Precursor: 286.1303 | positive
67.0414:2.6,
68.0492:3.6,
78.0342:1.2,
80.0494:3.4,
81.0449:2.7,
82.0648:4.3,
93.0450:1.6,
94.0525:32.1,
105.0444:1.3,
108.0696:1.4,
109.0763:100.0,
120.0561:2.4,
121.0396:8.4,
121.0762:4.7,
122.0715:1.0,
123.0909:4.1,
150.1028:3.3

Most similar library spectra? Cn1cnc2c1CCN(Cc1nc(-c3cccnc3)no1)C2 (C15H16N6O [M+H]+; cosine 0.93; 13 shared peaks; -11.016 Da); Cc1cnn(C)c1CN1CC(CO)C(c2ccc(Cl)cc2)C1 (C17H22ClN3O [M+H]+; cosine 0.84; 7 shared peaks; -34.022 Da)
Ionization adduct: [M+H]+
Formula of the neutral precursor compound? C14H15N5O2
Which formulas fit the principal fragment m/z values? 150.1028 C8H12N3+, 123.0909 C7H11N2+, 121.0762 C7H9N2+, 121.0396 C6H5N2O+, 109.0763 C6H9N2+, 94.0525 C5H6N2+, 80.0494 C5H6N+, 68.0492 C4H6N+
Structure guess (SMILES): Cn1cnc2c1CCN(Cc1nc(-c3ccoc3)no1)C2
Instrument: Bruker timsTOF Pro 2
Which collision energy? 60 eV
CCS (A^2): 158.2
